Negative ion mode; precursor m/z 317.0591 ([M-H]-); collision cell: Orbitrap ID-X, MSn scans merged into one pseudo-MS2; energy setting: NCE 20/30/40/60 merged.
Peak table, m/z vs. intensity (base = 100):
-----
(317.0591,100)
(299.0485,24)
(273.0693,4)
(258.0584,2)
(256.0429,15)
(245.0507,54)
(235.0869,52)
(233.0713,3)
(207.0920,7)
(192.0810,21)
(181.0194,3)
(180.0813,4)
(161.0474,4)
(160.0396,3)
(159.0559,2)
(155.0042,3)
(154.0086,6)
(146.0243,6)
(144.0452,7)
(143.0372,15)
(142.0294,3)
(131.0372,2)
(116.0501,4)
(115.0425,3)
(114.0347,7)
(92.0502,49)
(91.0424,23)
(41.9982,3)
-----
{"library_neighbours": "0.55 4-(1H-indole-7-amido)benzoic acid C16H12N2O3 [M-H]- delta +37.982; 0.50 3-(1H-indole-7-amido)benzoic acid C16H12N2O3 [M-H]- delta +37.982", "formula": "C15H14N2O4S", "diagnostic_ions": "41.9982 = cyanate", "class": "Phenylpropanoids and polyketides / Cinnamic acids and derivatives", "groups": "amide; aniline nitrogen; sulfonamide; benzene ring", "smiles": "O=C(C=Cc1cccc(S(=O)(=O)Nc2ccccc2)c1)NO", "name": "Belinostat"}
